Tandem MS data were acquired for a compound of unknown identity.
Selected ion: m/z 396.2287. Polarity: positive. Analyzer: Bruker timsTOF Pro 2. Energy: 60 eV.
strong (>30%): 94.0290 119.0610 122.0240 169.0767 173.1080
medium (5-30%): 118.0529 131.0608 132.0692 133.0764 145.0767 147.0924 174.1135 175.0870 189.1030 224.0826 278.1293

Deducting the [M+H]+ adduct from the precursor gives 396.2287 - 1.0073 = 395.2214 Da.
52 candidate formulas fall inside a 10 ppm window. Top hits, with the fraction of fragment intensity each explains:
C16H29N9OS -0.4 ppm, 79%
C23H29N3O3 +1.3 ppm, 100%
C17H30N7O2P +4.0 ppm, 93%
C16H26FN9O2 +5.2 ppm, 93%
Selected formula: C23H29N3O3 (error +1.3 ppm, RDBE 11).
Assign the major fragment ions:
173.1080 C11H13N2+, loss of C12H17NO3
169.0767 C11H9N2+, loss of C12H21NO3
145.0767 C9H9N2+, loss of C14H21NO3
133.0764 C8H9N2+, loss of C15H21NO3
132.0692 C8H8N2+, loss of C15H22NO3
122.0240 C6H4NO2+, loss of C17H26N2O
119.0610 C7H7N2+, loss of C16H23NO3
118.0529 C7H6N2+, loss of C16H24NO3
94.0290 C5H4NO+, loss of C18H26N2O2
Substructures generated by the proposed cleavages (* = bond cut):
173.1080 *Nc1ccccc1N1CCC(*)CC1
122.0240 *Oc1cc(C(*)=O)ccn1
94.0290 *Oc1cc(*)ccn1
Hit: 2-(cyclohexyloxy)-N-[2-(4-hydroxypiperidin-1-yl)phenyl]pyridine-4-carboxamide, C23H29N3O3, O=C(Nc1ccccc1N1CCC(O)CC1)c1ccnc(OC2CCCCC2)c1
